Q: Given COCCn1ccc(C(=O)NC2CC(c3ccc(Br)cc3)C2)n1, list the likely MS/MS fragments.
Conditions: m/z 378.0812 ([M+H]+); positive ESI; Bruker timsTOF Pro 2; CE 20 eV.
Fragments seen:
m/z|I
129.071|17
130.078|32
153.067|100
170.093|26
208.997|23
378.082|80
